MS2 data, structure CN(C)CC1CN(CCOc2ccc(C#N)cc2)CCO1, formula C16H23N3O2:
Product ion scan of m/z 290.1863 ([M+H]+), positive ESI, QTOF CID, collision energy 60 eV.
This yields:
102.034=100[C7H4N+] 116.049=87[C8H6N+] 91.054=69[C7H7+] 128.050=38[C9H6N+] 118.066=33[C8H8N+] 119.049=22[C8H7O+] 82.065=18[C5H8N+] 84.081=15[C5H10N+] 98.060=13[C5H8NO+] 112.076=12[C6H10NO+] 146.061=12[C9H8NO+] 70.065=11[C4H8N+] 77.038=11[C6H5+] 119.037=11[C7H5NO+] 130.041=10 89.039=10[C7H5+] 75.023=10[C6H3+] 98.096=9[C6H12N+] 145.053=8[C9H7NO+] 92.049=8[C6H6N+]
Collision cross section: 165.9
